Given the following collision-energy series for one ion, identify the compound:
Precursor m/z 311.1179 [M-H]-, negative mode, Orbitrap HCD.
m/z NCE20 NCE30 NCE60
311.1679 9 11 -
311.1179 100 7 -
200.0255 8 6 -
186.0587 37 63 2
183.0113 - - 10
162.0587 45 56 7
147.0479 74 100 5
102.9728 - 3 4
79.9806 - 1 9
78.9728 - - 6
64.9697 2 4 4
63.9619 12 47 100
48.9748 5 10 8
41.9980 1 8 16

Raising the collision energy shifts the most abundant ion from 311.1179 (C13H19N4O3S-) to 63.9619 (O2S-).
Neutral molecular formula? C13H20N4O3S. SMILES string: O=C(NS(=O)(=O)C1CCCCC1)c1cn(CC2CC2)nn1.
